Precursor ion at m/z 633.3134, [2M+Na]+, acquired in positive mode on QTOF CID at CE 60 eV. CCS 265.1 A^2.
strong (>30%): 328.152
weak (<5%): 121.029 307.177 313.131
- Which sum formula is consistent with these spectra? C17H23NO4
- Identify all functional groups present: amide, methoxy, benzene ring, pyrrolidine
- 2D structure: COc1ccc(C2CCCN2C(=O)C2CCOC2)c(OC)c1
- Title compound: 2-(2,4-dimethoxyphenyl)-1-(oxolane-3-carbonyl)pyrrolidine
